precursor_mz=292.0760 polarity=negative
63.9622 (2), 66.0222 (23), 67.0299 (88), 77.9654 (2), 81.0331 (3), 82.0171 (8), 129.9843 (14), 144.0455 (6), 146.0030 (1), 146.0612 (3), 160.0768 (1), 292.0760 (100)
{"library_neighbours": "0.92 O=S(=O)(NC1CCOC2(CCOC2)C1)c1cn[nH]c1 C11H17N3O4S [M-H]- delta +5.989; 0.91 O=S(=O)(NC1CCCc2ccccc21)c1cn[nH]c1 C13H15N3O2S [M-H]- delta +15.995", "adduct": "[M-H]-", "neutral_mass": "293.0834", "candidate_formulas": "C13H15N3O3S (-0.5 ppm), C12H17ClFNO4 (+0.9 ppm), C10H13F2N3O5 (+3.2 ppm), C10H16FN3O4S (-4.4 ppm); 23 CHNOPSFCl formulas within 5 ppm", "formula": "C13H15N3O3S", "smiles": "COc1cccc2c1CCC2NS(=O)(=O)c1cn[nH]c1", "instrument": "Orbitrap ID-X, MSn scans merged into one pseudo-MS2", "collision_energy": "stepped or merged NCE 20/30/40/45/60"}
